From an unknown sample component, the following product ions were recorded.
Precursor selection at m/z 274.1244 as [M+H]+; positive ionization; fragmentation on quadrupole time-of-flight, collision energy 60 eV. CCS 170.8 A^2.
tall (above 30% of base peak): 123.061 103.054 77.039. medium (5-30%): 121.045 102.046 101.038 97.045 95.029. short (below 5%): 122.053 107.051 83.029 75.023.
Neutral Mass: 273.1165
Formula: C16H16FNO2
Smiles: Cc1cc(CNCc2ccc(C(=O)O)cc2)ccc1F
